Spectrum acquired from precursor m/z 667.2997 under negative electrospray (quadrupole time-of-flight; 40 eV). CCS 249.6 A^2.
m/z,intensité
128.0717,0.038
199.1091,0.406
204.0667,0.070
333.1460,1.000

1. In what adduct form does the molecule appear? [2M-H]-
2. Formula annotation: C17H22N2O5
3. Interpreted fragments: 333.1460 C17H21N2O5-, 204.0667 C11H10NO3-, 199.1091 C9H15N2O3-
4. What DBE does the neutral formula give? 8
5. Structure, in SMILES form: Oc1ccc(CC(=O)N(C)CC(=O)N2CCCC(C(=O)O)C2)cc1
